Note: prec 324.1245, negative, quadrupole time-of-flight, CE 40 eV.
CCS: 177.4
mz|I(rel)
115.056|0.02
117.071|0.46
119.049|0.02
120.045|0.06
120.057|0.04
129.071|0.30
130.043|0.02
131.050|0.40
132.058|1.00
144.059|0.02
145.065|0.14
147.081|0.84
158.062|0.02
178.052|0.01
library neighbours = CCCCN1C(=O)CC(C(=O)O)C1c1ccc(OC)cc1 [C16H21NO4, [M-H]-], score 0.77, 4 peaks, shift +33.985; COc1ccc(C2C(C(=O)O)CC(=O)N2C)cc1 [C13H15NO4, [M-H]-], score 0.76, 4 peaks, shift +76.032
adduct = [M-H]-
neutral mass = 325.1314
formula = C19H19NO4
precursor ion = C19H18NO4-
smiles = COc1cccc2c1CCN(C(=O)c1cccc(C(=O)O)c1)CC2
